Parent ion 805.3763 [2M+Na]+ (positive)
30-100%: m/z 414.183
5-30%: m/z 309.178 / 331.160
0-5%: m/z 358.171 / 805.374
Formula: C18H23F2N7O
Precursor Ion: C36H46F4N14NaO2+
Instrument: Bruker timsTOF Pro 2
Collision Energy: stepped 20/40/60 eV
Ccs: 263.1
